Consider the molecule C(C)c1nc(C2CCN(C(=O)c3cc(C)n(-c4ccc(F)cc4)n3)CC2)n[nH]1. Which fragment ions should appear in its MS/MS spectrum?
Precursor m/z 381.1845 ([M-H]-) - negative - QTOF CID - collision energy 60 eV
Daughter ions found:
++, 5-30%: 122.071 [C6H8N3-],134.042,135.080,148.057,150.104 [C8H12N3-],162.103 [C9H12N3-],175.067 [C10H8FN2-]. +++, >30%: 110.041.
